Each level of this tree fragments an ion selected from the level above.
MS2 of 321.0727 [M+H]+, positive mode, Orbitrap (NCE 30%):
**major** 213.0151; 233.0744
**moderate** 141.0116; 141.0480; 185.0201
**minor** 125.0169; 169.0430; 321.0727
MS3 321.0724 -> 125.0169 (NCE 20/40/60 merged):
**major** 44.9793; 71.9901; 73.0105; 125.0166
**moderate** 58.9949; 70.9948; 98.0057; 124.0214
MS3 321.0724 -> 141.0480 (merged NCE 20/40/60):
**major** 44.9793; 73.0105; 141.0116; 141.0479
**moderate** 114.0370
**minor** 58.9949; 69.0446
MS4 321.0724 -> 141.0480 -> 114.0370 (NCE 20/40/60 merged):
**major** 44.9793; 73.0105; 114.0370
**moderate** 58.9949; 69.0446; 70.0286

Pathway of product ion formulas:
C15H17N2O2S2+ -(C10H12O2S)-> C5H5N2S+
C15H17N2O2S2+ -(C9H8O2S)-> C6H9N2S+ -(CHN)-> C5H8NS+
{"formula": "C15H16N2O2S2", "smiles": "COc1ccccc1C1SC(C)C(=O)N1c1ncc(C)s1"}
